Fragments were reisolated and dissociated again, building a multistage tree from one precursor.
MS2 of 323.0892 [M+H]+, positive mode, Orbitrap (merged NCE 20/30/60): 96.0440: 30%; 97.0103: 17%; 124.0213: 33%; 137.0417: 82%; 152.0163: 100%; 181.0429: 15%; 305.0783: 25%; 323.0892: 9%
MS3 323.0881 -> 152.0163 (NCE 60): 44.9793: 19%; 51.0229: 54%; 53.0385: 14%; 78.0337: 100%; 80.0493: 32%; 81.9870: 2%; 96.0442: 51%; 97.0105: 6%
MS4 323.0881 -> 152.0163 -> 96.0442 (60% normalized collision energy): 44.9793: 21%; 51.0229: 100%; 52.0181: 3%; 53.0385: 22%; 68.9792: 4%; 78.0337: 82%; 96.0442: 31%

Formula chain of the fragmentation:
C15H19N2O2S2+ -(C8H13NOS)-> C7H6NOS+ -(C2S)-> C5H6NO+
FORMULA	C15H18N2O2S2
SMILES	CSc1ncccc1C(=O)NCC(C)(O)Cc1ccsc1
